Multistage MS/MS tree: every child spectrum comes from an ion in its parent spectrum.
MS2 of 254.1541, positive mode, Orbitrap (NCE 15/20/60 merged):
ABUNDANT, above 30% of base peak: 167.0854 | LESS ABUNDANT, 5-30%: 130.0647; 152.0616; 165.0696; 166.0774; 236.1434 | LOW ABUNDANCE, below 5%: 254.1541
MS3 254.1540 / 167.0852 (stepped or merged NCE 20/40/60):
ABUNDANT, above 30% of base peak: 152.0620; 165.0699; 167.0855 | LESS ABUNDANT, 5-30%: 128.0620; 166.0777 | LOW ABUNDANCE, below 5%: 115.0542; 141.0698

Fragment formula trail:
C17H20NO+, minus C4H9NO gives C13H11+
How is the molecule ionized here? [M+H]+. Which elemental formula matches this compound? C17H19NO. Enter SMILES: CC1C(O)CN1C(c1ccccc1)c1ccccc1. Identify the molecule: (2s,3r)-1-(diphenylmethyl)-2-methylazetidin-3-ol.
